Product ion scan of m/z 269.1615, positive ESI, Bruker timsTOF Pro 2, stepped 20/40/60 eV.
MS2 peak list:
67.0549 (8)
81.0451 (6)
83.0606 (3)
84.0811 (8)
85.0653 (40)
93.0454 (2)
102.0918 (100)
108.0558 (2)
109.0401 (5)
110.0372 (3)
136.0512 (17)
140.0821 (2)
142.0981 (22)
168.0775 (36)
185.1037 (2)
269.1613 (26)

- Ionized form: [M+H]+
- What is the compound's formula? C12H20N4O3
- SMILES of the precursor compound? COCCn1cc(NC(=O)NCC2CCCO2)cn1
